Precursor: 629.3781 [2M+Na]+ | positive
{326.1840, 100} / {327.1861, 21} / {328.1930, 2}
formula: C17H25N3O2
instrument: Bruker timsTOF Pro 2
collision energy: 40 eV
ccs: 246.0
